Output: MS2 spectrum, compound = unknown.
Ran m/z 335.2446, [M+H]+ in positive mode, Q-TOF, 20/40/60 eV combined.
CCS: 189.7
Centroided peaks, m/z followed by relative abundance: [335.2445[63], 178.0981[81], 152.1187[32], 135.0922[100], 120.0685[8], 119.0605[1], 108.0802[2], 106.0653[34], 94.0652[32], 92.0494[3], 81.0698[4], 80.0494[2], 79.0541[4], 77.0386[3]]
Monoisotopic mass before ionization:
334.2369
What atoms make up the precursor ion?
C18H31N4O2+
Assign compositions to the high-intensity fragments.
178.0981 C9H12N3O+, 135.0922 C8H11N2+, 106.0653 C7H8N+
Can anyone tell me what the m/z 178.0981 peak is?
C9H12N3O+
What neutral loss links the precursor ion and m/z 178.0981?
C9H19NO
Neutral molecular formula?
C18H30N4O2
rdbe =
6
Key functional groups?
aniline nitrogen; urea; pyridine
Predicted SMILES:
O(C(C)C)C1CC(NC(=O)NCc2cccc(N(C)C)n2)C1(C)C
